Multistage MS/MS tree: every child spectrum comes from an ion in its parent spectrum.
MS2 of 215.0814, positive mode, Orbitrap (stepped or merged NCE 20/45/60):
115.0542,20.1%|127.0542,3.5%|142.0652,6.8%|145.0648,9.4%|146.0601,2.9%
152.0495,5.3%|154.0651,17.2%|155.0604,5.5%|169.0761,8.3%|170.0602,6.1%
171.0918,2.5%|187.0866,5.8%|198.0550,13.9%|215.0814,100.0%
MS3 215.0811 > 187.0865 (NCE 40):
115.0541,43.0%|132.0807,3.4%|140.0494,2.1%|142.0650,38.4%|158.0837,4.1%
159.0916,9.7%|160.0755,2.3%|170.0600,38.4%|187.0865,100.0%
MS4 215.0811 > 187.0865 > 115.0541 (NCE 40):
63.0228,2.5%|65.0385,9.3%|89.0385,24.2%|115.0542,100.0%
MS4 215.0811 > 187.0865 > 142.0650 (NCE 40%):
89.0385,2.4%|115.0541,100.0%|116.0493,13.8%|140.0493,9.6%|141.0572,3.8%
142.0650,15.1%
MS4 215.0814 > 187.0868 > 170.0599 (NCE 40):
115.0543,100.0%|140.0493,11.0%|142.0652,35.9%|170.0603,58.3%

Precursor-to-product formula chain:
C12H11N2O2+ -(CO)-> C11H11N2O+ -(CH3NO)-> C10H8N+
C12H11N2O2+ -(CO)-> C11H11N2O+ -(H3N)-> C11H8NO+
{"adduct": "[M+H]+", "formula": "C12H10N2O2", "smiles": "Nc1ncc(C(=O)O)cc1-c1ccccc1", "name": "6-amino-5-phenylpyridine-3-carboxylic acid"}
